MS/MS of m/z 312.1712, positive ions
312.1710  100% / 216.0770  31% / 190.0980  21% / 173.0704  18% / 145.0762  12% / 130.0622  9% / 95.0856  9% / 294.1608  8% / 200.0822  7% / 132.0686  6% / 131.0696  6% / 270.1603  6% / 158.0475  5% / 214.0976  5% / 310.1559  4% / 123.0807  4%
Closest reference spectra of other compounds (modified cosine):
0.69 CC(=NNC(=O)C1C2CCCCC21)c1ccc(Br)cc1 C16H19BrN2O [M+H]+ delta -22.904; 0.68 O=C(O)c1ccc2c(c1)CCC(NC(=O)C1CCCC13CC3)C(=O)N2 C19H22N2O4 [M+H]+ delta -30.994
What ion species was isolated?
[M+H-H2O]+
Based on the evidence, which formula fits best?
C18H23N3O3
In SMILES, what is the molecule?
Cc1c[nH]c(=O)n1-c1cccc(NC(=O)CC2(O)CCCCC2)c1
Instrument:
Bruker timsTOF Pro 2
Energy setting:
stepped 20/40/60 eV
Collision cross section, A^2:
178.9
